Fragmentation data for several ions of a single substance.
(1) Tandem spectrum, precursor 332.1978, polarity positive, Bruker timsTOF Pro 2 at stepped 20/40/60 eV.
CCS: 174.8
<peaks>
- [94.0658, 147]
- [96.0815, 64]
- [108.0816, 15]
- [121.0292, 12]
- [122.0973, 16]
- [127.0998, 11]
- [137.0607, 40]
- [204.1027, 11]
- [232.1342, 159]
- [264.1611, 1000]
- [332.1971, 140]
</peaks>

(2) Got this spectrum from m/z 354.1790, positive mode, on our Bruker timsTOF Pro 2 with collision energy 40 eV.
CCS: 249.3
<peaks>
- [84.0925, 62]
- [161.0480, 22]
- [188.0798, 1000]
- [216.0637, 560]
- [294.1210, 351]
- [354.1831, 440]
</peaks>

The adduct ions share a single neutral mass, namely 331.1905 from 332.1978 as [M+H]+, 331.1898 from 354.1790 as [M+Na]+.
Formula: C18H25N3O3
Fragments: from the [M+H]+ precursor, 264.1611 C15H22NO3+, 232.1342 C14H18NO2+, 137.0607 C8H9O2+, 96.0815 C6H10N+, 94.0658 C6H8N+
Smiles: CCOc1ccccc1OCCN1CC(OC)CC1c1ncc[nH]1
